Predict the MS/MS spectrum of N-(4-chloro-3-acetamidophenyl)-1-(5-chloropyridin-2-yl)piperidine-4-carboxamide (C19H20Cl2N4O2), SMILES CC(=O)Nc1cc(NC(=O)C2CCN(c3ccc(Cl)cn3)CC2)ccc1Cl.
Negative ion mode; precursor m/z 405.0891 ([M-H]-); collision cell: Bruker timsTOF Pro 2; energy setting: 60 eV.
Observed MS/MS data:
221.050 | 0.061
183.036 | 0.147
183.032 | 0.077
148.055 | 0.066
147.057 | 0.893 (C8H7N2O-)
146.024 | 0.041
141.023 | 0.734 (C6H6ClN2-)
132.034 | 0.100
127.007 | 1.000 (C5H4ClN2-)
104.037 | 0.280 (C6H4N2-)
Ion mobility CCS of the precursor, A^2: 203.8
